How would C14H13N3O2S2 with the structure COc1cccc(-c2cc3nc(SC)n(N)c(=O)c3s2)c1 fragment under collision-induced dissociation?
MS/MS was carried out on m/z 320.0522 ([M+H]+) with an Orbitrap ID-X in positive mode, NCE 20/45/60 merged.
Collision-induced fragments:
strong (>30%): 276.016 320.052 [C14H14N3O2S2+]
medium (5-30%): 202.032 232.043 275.032 [C13H11N2OS2+] 288.004 [C13H8N2O2S2+] 291.039
